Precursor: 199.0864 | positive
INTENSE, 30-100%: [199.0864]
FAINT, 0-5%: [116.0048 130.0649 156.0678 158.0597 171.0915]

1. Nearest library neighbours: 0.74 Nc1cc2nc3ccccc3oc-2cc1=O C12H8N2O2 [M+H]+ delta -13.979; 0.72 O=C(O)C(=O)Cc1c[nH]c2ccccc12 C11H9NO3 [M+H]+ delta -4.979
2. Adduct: [M+H-H2O]+
3. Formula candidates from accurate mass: C12H12N2O2 (-0.9 ppm), C9H16ClF3 (+2.0 ppm), C7H13ClN6 (+3.1 ppm)
4. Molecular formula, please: C12H12N2O2
5. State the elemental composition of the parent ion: C12H11N2O+
6. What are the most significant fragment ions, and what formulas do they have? 171.0915 C11H11N2+
7. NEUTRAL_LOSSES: CO (carbon monoxide) to 171.0915
8. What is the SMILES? Cc1cc(C(=O)O)c(C)n1-c1ccccn1
9. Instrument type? Orbitrap ID-X
10. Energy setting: 20% (normalized)
